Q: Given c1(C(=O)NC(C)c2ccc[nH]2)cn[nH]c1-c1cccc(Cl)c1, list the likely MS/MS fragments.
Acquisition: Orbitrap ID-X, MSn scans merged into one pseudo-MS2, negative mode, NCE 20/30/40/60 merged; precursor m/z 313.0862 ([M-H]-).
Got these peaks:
strong (>30%): 220.0277 [C10H7ClN3O-] 41.9983 [CNO-] 177.0223 [C9H6ClN2-]
medium (5-30%): 313.0855 [C16H14ClN4O-]
